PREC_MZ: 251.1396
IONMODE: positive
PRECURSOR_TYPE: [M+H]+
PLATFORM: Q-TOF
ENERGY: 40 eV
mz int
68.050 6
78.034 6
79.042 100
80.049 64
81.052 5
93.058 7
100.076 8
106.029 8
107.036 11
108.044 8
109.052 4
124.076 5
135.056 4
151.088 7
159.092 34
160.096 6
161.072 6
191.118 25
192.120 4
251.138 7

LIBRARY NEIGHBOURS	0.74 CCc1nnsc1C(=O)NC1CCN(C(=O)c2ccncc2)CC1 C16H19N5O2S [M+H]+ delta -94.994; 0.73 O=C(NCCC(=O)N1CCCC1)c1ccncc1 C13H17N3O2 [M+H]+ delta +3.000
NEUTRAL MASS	250.1317
CANDIDATE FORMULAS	C13H18N2O3 (+2.3 ppm), C11H20F2N2S (+3.2 ppm), C12H23ClO3 (-5.0 ppm); 10 CHNOPSFCl formulas within 10 ppm
FORMULA	C13H18N2O3
FRAGMENTS	191.118 C11H15N2O+, 159.092 C10H11N2+, 108.044 C6H6NO+, 107.036 C6H5NO+, 106.029 C6H4NO+, 100.076 C5H10NO+, 80.049 C5H6N+, 79.042 C5H5N+
NAME	4-[(2S,4R)-4-methoxy-2-(methoxymethyl)pyrrolidine-1-carbonyl]pyridine
SMILES	COCC1CC(OC)CN1C(=O)c1ccncc1
